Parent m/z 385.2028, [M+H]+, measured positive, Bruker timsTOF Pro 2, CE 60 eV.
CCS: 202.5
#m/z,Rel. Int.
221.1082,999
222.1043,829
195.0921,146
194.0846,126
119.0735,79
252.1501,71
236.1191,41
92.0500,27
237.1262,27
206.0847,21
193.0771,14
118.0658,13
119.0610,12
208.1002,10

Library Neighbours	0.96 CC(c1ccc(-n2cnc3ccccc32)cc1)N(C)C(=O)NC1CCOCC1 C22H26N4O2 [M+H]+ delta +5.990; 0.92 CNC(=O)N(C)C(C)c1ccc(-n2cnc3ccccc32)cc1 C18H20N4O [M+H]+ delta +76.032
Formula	C24H24N4O
Fragments	252.1501 C16H18N3+; 236.1191 C15H14N3+; 221.1082 C15H13N2+; 195.0921 C13H11N2+; 194.0846 C13H10N2+
Smiles	CC(c1ccc(-n2cnc3ccccc32)cc1)N(C)C(=O)NCc1ccccc1
Name	1-{1-[4-(1H-1,3-benzodiazol-1-yl)phenyl]ethyl}-3-benzyl-1-methylurea
